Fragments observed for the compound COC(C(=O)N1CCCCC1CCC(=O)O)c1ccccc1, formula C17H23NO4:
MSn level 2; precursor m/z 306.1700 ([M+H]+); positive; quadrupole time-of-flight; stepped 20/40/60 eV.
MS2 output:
**+++, > 30 %** 91.054 [C7H7+], 138.092 [C8H12NO+], 156.102 [C8H14NO2+], 246.149 [C15H20NO2+]
**++, 5–30 %** 81.070 [C6H9+], 82.065 [C5H8N+], 106.065 [C7H8N+], 274.144 [C16H20NO3+]
